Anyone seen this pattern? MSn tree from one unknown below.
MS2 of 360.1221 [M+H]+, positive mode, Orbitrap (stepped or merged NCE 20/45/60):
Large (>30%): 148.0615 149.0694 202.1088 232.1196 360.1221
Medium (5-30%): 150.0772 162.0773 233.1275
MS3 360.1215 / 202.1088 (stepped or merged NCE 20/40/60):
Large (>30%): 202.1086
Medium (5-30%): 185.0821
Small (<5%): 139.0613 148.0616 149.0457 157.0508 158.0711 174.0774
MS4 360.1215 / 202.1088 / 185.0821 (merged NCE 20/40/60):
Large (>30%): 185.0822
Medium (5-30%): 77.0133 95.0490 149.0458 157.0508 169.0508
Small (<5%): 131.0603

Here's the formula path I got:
C17H19ClN5O2+, minus C7H7ClO2 gives C10H12N5+, minus H3N gives C10H9N4+
1. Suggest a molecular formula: C17H18ClN5O2
2. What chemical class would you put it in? Pyrazolo3,4-dpyrimidines
3. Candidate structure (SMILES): Nc1ncnc2c1c(COc1cccc(Cl)c1)nn2C1CCOCC1
